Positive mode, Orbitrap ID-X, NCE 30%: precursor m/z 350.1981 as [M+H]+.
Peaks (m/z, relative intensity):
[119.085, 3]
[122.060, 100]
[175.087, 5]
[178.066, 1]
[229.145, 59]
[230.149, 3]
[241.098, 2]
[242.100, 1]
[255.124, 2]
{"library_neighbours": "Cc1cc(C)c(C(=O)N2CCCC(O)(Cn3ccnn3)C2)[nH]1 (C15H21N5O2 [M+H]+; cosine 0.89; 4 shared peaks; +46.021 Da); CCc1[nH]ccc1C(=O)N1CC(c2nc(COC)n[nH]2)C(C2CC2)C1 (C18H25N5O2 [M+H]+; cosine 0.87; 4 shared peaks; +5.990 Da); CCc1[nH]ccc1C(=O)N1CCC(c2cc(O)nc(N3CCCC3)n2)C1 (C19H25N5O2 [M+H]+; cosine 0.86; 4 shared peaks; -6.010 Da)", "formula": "C20H23N5O", "precursor_ion": "C20H24N5O+", "smiles": "Cc1cc(C(=O)N2CCC(c3nc(-c4ccccc4)n[nH]3)CC2)c(C)[nH]1"}
